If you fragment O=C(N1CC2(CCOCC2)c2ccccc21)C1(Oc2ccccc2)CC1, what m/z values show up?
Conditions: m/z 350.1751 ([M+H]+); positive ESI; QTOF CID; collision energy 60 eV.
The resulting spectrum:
INTENSE (> 30 %): m/z 77.039 / 79.055 / 103.055 / 105.070 / 130.065 / 144.081 / 167.073 / 168.081
